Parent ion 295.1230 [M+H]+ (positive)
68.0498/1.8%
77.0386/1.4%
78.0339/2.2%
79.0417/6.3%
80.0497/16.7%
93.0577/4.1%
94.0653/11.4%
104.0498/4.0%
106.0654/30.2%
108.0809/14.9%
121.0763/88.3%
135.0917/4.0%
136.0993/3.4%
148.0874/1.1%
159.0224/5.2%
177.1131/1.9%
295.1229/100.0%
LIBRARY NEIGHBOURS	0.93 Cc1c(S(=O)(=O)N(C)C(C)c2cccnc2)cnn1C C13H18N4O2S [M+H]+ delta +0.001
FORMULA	C13H18N4O2S
SMILES	CCn1cc(S(=O)(=O)N(C)C(C)c2cccnc2)cn1
INSTRUMENT	Bruker timsTOF Pro 2
COLLISION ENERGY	stepped 20/40/60 eV
CCS	170.5
